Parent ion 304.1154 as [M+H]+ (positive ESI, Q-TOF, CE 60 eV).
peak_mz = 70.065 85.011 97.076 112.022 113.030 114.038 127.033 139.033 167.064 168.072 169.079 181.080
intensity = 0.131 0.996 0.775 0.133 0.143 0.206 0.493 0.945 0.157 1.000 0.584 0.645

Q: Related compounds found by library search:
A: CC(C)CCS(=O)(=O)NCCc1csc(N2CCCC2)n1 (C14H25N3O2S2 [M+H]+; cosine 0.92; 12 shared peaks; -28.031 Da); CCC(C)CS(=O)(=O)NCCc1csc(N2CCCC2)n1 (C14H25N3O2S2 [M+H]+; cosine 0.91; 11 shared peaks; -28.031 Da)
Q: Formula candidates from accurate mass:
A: C12H21N3O2S2 (+2.0 ppm), C7H13F4N7O2 (+4.7 ppm), C7H19F2N7S2 (-10.0 ppm); 41 CHNOPSFCl formulas within 10 ppm
Q: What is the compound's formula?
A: C12H21N3O2S2
Q: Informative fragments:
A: 70.065 = pyrrolinium (proline/pyrrolidine immonium)
Q: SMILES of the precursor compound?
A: CCCS(=O)(=O)NCCc1csc(N2CCCC2)n1
